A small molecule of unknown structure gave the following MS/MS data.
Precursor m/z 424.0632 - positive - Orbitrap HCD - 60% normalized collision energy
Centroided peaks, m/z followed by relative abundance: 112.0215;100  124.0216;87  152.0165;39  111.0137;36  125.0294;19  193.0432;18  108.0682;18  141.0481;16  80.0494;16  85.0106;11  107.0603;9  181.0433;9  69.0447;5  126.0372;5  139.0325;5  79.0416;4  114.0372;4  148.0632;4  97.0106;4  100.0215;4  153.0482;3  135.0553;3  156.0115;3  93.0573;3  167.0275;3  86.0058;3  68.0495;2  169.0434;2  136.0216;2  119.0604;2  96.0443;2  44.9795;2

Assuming [M+H]+, what neutral mass results? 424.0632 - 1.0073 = 423.0559 Da.
133 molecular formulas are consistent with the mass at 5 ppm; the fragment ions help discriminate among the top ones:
C13H13F4N7OS2 0.0 ppm, 100%
C11H16F3N3O9S 0.0 ppm, 100%
C17H17N3O6S2 +0.1 ppm, 100%
C15H11F2N7O4S -0.5 ppm, 100%
Result: C17H17N3O6S2 (+0.1 ppm, RDBE 11). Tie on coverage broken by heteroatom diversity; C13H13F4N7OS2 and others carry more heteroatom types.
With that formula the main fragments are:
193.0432 C9H9N2OS+, loss of C8H9NO5S
152.0165 C7H6NOS+, loss of C10H12N2O5S
141.0481 C6H9N2S+, loss of C11H9NO6S
125.0294 C6H7NS+, loss of C11H11N2O6S
124.0216 C6H6NS+, loss of C11H12N2O6S
112.0215 C5H6NS+, loss of C12H12N2O6S
111.0137 C5H5NS+, loss of C12H13N2O6S
The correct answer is cephapirin, C17H17N3O6S2, SMILES CC(=O)OCC1=C(C(=O)O)N2C(=O)C(NC(=O)CSc3ccncc3)C2SC1.
Structural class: Amino acids, peptides, and analogues
